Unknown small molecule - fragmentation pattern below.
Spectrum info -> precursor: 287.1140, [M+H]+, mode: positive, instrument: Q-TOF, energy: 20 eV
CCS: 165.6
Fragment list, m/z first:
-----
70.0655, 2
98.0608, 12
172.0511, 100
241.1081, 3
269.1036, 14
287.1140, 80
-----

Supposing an [M+H]+ ion, M works out to 287.1140 - 1.0073 = 286.1067 Da.
Taking C14H14N4O3 from the 33 candidates at 10 ppm (+0.5 ppm error, RDBE 10).
Fragment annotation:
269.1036 C14H13N4O2+, loss of water (H2O)
241.1081 C13H13N4O+, loss of formic acid (or H2O + CO) (CH2O2)
172.0511 C9H6N3O+, loss of C5H9NO2
98.0608 C5H8NO+, loss of C9H7N3O2
Structural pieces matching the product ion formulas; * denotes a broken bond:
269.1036 *C(=O)C1CCN(C(=O)c2cnn(-c3ccccc3)n2)C1
241.1081 *C1CCN(C(=O)c2cnn(-c3ccccc3)n2)C1
172.0511 *C(=O)c1cnn(-c2ccccc2)n1
Final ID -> O=C(O)C1CCN(C(=O)c2cnn(-c3ccccc3)n2)C1 | C14H14N4O3
